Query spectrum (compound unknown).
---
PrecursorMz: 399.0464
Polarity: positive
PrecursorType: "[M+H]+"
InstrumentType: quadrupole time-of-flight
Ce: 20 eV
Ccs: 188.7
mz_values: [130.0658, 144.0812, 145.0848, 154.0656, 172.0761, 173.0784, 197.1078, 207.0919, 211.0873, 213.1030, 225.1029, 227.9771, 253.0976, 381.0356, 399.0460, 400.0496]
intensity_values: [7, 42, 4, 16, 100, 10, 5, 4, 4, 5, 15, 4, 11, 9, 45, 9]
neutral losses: H2O (water) to 381.0356
formula: C18H15BrN4O2
rdbe: 13
groups: amide, benzene ring, pyrazole, aryl bromide
smiles: O=C(c1cc(Cn2cc(Br)cn2)on1)N1CC2(CC2)c2ccccc21
